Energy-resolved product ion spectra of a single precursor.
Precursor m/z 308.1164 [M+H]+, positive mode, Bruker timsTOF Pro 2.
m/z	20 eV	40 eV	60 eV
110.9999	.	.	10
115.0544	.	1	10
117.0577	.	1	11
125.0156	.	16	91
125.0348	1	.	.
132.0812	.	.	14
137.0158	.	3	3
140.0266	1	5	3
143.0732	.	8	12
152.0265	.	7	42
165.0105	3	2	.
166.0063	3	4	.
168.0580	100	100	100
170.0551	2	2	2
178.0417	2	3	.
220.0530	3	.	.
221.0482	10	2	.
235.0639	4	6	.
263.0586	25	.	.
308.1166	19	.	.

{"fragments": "263.0586 C13H12ClN2O2+; 221.0482 C11H10ClN2O+; 168.0580 C9H11ClN+; 152.0265 C8H7ClN+; 143.0732 C10H9N+; 132.0812 C9H10N+; 125.0156 C7H6Cl+; 117.0577 C8H7N+", "formula": "C15H18ClN3O2", "smiles": "Cc1cc(CNC(=O)C(c2ccc(Cl)cc2)N(C)C)no1", "name": "2-(4-chlorophenyl)-2-(dimethylamino)-N-[(5-methyl-1,2-oxazol-3-yl)methyl]acetamide"}
